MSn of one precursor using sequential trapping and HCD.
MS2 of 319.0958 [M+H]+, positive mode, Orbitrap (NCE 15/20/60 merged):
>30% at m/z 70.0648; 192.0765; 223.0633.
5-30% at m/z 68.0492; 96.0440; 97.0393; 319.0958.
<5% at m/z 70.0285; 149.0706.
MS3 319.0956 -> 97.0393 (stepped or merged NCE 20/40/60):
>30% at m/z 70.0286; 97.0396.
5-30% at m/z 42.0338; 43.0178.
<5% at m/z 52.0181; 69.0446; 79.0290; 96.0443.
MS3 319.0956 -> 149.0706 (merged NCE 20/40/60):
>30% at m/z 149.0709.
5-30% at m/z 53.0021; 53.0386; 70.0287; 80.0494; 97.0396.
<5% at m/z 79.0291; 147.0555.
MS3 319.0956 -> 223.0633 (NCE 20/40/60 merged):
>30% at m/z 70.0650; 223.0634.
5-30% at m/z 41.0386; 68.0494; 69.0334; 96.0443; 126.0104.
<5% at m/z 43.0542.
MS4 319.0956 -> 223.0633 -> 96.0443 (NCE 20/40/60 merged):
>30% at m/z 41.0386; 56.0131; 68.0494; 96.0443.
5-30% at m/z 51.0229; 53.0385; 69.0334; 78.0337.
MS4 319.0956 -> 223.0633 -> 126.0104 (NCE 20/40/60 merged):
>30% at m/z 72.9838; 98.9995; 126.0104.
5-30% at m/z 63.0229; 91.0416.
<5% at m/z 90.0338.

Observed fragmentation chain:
C15H16ClN4O2+ -(C11H11ClN2O)-> C4H5N2O+
C15H16ClN4O2+ -(C7H7ClN2O)-> C8H9N2O+
C15H16ClN4O2+ -(C4H4N2O)-> C11H12ClN2O+ -(C6H6ClN)-> C5H6NO+
C15H16ClN4O2+ -(C4H4N2O)-> C11H12ClN2O+ -(C5H7NO)-> C6H5ClN+
FORMULA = C15H15ClN4O2
SMILES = c1(OC2CCN(C(=O)Nc3ccc(Cl)cc3)C2)ccncn1
